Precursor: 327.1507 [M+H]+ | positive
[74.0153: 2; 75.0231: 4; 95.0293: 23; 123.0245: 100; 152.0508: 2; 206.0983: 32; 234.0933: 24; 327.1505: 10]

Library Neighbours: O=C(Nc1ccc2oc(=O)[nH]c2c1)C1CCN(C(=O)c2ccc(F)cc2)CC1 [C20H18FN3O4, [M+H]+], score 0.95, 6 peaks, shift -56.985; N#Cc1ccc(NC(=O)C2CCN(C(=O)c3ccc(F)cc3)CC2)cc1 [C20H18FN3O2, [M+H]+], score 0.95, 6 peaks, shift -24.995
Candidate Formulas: C19H19FN2O2 (+1.1 ppm), C14H22F4N2S (-1.7 ppm), C16H23FN2O2S (-9.2 ppm); 42 CHNOPSFCl formulas within 10 ppm
Formula: C19H19FN2O2
Fragments: 234.0933 C13H13FNO2+; 206.0983 C12H13FNO+; 123.0245 C7H4FO+; 95.0293 C6H4F+; 75.0231 C6H3+
Smiles: O=C(Nc1ccccc1)C1CCCN(C(=O)c2ccccc2F)C1
Name: 1-(2-fluorobenzoyl)-N-phenylpiperidine-3-carboxamide
Instrument: Bruker timsTOF Pro 2
Collision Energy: stepped 20/40/60 eV
Ccs: 178.3
